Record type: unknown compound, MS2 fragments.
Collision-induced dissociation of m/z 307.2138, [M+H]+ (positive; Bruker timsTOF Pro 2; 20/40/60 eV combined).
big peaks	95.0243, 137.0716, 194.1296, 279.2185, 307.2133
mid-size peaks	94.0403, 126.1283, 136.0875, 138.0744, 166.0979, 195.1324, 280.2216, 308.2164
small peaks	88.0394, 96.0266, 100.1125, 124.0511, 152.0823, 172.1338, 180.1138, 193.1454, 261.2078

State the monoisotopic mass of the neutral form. 306.2056. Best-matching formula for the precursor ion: C16H27N4O2+. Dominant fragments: 279.2185 C15H27N4O+; 194.1296 C10H16N3O+; 137.0716 C7H9N2O+; 136.0875 C7H10N3+; 95.0243 C4H3N2O+. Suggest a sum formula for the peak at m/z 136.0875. C7H10N3+. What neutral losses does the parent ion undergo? CO (carbon monoxide) to 279.2185. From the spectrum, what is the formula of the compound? C16H26N4O2. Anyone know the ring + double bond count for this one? 6. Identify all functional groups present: amide, lactam, pyrazole. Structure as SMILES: C1CCNC(=O)C(CC(C)C)N1C(=O)c1ccn(C(C)C)n1. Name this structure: 3-(2-methylpropyl)-4-[1-(propan-2-yl)-1H-pyrazole-3-carbonyl]-1,4-diazepan-2-one.
